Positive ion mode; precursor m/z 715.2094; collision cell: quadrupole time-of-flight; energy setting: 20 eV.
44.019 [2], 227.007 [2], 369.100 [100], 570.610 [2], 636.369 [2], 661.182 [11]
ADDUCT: [2M+Na]+
FORMULA: C16H18N4O3S
PRECURSOR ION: C32H36N8NaO6S2+
